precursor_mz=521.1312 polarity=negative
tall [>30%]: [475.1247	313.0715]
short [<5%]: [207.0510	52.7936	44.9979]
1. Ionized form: [M+HCOO]-
2. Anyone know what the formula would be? C23H24O11
3. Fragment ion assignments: 475.1247 C23H23O11-, 313.0715 C17H13O6-, 44.9979 CHO2-
4. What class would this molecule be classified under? Phenylpropanoids and polyketides > Flavonoids
5. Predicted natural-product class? Shikimates and Phenylpropanoids; Flavonoids; Flavones
6. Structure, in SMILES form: COc1ccc(-c2cc(=O)c3c(O)c(OC)c(OC4OC(CO)C(O)C(O)C4O)cc3o2)cc1
7. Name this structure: linaroside
8. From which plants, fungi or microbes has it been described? Linaria sessilis, Linaria kokanica and 2 more
9. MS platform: Orbitrap ID-X
10. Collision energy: NCE 15
